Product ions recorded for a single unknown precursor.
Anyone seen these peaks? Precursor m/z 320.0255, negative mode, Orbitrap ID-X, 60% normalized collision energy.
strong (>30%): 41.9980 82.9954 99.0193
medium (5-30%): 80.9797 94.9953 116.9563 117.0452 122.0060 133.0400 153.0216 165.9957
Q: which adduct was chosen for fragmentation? [M-H]-
Theoretical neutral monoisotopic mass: 321.0339
Fragment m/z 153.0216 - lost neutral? C7H5NO2S
Key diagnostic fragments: 41.9980 = cyanate
Suggest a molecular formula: C14H12ClN3O2S
Double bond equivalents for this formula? 10
Which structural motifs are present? amide; benzene ring; thiophene; aryl chloride
Connectivity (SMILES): O=C(CNC(=O)c1cccs1)NN=Cc1cccc(Cl)c1
